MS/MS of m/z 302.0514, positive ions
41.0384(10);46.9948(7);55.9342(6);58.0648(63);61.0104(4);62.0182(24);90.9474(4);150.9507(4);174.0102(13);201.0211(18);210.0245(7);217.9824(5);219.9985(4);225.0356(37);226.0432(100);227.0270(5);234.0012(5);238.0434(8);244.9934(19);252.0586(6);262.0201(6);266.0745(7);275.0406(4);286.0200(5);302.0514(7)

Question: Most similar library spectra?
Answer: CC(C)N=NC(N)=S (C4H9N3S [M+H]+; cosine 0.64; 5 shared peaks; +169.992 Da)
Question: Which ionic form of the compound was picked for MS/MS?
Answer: [M+H]+
Question: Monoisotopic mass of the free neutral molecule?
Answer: 301.0440
Question: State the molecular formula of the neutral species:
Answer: C15H12ClN3S
Question: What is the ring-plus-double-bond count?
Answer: 11
Question: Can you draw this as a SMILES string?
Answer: Clc1ccccc1-c1csc2ncnc(NC3CC3)c12
Question: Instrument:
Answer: Orbitrap ID-X
Question: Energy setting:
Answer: NCE 60
